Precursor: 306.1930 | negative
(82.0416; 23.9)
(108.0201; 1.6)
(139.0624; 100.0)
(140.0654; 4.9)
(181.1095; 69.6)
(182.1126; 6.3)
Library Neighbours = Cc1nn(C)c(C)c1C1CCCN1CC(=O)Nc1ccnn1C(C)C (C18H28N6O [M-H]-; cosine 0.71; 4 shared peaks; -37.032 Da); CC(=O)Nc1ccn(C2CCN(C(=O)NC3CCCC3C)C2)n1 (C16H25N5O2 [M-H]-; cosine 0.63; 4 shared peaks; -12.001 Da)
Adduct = [M-H]-
Formula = C15H25N5O2
Fragments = 181.1095 C8H13N4O-, 139.0624 C5H7N4O-, 82.0416 C3H4N3-
Smiles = CC(C)n1nccc1NC(=O)CNC(=O)NC1CCCCC1
Instrument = Bruker timsTOF Pro 2
Collision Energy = 40 eV
Ccs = 181.8
